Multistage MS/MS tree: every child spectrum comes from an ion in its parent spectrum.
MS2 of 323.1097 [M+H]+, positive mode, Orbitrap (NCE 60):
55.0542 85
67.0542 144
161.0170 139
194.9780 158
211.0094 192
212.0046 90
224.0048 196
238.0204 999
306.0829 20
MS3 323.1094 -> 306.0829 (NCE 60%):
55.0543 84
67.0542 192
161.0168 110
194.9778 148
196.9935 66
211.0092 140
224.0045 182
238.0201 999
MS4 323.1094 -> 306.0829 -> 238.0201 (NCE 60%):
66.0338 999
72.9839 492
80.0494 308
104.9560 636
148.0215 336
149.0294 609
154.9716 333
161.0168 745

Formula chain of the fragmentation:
C15H20ClN4S+ -(H3N)-> C15H17ClN3S+ -(C5H8)-> C10H9ClN3S+
formula	C15H19ClN4S
smiles	CC(N)C1CCCN(c2ccc(-c3ccc(Cl)s3)nn2)C1
